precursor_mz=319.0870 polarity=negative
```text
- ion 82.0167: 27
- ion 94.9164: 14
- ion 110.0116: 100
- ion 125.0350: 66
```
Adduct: [M-H]-
Candidate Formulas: C14H16N4O3S (-0.1 ppm), C14H13F5N2O (-1.6 ppm), C14H14ClFN6 (-3.0 ppm); 37 CHNOPSFCl formulas within 5 ppm
Formula: C14H16N4O3S
Fragments: 125.0350 C5H5N2O2-, 110.0116 C4H2N2O2-, 82.0167 C3H2N2O-
Rdbe: 9
Smiles: COc1nccnc1OC1CCN(C(=O)Nc2cccs2)C1
Instrument: Orbitrap ID-X
Collision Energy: NCE 60
